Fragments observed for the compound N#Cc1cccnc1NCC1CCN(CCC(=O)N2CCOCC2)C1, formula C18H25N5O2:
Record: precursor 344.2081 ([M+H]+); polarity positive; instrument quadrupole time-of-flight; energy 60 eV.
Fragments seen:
96.0809 42
103.0291 36
130.0402 24
132.0559 21
145.0764 36
155.0608 25
157.0643 30
172.0877 100
Collision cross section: 180.5
